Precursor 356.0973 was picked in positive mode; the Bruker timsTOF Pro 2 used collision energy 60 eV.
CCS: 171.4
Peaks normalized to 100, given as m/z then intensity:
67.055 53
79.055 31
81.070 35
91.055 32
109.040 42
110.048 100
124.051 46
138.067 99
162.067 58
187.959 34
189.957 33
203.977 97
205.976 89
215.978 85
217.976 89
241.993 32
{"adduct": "[M+H]+", "formula": "C15H22BrN3O2", "groups": "alcohol, aniline nitrogen, pyrrolidine, aryl bromide", "smiles": "Cn1ncc(N2CC(O)CC2C2CCCCC2)c(Br)c1=O"}
